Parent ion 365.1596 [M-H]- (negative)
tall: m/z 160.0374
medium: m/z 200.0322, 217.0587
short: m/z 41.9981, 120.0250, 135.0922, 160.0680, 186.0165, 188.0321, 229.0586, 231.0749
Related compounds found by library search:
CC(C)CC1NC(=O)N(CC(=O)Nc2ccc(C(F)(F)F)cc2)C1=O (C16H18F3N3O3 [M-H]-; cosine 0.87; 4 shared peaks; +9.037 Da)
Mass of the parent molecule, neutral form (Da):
366.1667
Which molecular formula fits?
C18H21F3N4O
Elucidated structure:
Cn1nccc1C1CCCN(CC(=O)Nc2cccc(C(F)(F)F)c2)C1
Instrument:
Orbitrap ID-X
CE:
NCE 60
